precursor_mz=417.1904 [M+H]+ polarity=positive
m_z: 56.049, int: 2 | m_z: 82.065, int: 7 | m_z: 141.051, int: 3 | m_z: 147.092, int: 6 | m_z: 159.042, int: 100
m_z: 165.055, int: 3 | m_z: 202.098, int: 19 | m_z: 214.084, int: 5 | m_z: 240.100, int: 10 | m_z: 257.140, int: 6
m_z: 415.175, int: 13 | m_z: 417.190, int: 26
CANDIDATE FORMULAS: C17H29FN6OS2 (+0.7 ppm), C22H23F3N4O (+1.7 ppm), C16H34ClFN4OS2 (-3.7 ppm); 68 CHNOPSFCl formulas within 5 ppm
FORMULA: C22H23F3N4O
FRAGMENTS: 257.140 C14H17N4O+; 240.100 C13H13F3N+; 202.098 C11H12N3O+; 159.042 C8H6F3+; 82.065 C5H8N+
SMILES: n1c(C2CCN(Cc3cccc(C(F)(F)F)c3)CC2)n(-c2ccccc2)c(=O)n1C
INSTRUMENT: Orbitrap ID-X
COLLISION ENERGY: NCE 45%
